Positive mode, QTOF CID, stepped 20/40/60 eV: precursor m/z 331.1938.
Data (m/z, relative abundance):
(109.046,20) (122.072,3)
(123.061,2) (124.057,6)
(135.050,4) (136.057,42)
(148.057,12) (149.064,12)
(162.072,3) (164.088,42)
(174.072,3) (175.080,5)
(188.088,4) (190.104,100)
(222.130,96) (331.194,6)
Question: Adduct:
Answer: [M+H]+
Question: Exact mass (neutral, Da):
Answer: 330.1856
Question: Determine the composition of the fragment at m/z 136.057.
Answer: C8H7FN+
Question: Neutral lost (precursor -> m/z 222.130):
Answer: C5H7N3
Question: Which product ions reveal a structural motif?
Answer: 109.046 = fluorobenzyl
Question: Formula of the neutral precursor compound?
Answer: C18H23FN4O
Question: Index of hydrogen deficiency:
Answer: 9
Question: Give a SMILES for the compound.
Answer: COC1CCN(c2ccc(F)cc2CN(C)c2ncccn2)CC1
